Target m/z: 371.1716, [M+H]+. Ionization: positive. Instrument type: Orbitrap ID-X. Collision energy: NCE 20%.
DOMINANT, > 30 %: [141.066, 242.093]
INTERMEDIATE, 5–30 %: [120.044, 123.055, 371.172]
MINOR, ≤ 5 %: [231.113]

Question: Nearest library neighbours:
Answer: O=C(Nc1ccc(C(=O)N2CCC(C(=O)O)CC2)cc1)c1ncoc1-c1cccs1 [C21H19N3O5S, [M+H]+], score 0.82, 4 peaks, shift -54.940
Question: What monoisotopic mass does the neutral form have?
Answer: 370.1641
Question: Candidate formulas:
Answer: C10H24FN8O4P (+0.3 ppm), C19H22N4O4 (+0.6 ppm), C16H26ClF3N2O2 (+2.3 ppm), C16H29ClF2N2OS (-3.8 ppm), C13H31N4O2PS2 (+4.6 ppm); 39 CHNOPSFCl formulas within 5 ppm
Question: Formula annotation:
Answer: C19H22N4O4
Question: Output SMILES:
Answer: Cc1cc(C(=O)Nc2ccc(C(=O)N3CCC(C(=O)O)CC3)cc2)nn1C
